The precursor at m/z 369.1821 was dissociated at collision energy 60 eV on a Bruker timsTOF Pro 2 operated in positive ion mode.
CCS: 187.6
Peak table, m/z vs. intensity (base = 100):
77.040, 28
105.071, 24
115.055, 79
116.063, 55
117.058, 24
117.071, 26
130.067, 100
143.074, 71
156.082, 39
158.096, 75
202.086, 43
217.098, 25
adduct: [M+H]+
formula: C21H24N2O4
smiles: O=C1OCCN1c1cccc2c1CCN(CC(O)COc1ccccc1)C2
